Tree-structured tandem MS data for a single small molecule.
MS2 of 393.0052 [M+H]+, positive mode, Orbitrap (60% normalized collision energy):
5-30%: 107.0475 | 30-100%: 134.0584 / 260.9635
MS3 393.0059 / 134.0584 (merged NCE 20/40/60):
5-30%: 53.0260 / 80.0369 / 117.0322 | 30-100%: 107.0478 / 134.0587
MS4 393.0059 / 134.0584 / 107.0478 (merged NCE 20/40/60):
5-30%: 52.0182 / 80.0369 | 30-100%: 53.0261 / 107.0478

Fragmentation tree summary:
C11H14IN4O4+, minus C5H8IO4 gives C6H6N4+, minus CHN gives C5H5N3+
{"formula": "C11H13IN4O4", "smiles": "Nc1ncnc2c1c(I)cn2C1OC(CO)C(O)C1O", "name": "5-Iodotubercidin"}
